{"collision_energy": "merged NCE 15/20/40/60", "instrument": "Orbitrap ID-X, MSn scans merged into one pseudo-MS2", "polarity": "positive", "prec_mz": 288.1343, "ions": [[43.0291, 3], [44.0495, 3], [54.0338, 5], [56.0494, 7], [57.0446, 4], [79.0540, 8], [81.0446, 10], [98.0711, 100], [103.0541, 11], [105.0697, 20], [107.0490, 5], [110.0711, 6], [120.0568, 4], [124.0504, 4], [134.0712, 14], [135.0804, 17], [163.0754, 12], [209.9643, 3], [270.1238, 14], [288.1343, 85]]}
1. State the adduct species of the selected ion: [M+H]+
2. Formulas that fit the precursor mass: C15H17N3O3 (+0.1 ppm), C12H21ClF3NO (+2.3 ppm), C9H18N7O2P (+3.7 ppm); 13 CHNOPSFCl formulas within 5 ppm
3. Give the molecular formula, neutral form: C15H17N3O3
4. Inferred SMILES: COc1ccc2c(c1)CC(C(=O)Nc1cc(C)[nH]n1)CO2
